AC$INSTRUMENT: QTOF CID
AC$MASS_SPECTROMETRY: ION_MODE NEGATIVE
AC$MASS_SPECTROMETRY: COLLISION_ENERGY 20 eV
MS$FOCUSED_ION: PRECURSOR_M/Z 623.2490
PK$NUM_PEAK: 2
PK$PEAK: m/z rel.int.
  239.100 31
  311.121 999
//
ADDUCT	[2M-H]-
NEUTRAL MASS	312.1285
FORMULA	C15H18F2N2O3
FRAGMENTS	311.121 C15H17F2N2O3-; 239.100 C12H13F2N2O-
GROUPS	carboxylic acid; amide; tertiary amine; benzene ring; piperidine; aryl fluoride
SMILES	O=C(O)CCN1CCCCC1C(=O)Nc1cc(F)cc(F)c1
